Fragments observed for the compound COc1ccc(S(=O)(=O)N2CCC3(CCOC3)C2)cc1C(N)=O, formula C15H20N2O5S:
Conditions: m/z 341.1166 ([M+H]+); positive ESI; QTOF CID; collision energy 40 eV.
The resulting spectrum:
324.0909 11 C15H18NO5S+
214.0169 29 C8H8NO4S+
199.0063 43 C8H7O4S+
166.0506 12
151.0398 43
150.0557 100 C8H8NO2+
135.0450 61 C8H7O2+
134.0365 6 C8H6O2+
134.0243 5 C7H4NO2+
133.0293 5 C8H5O2+
126.0922 6 C7H12NO+
123.0452 5
122.0610 10 C7H8NO+
95.0498 28 C6H7O+
79.0544 5 C6H7+
77.0387 12 C6H5+
CCS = 172.0
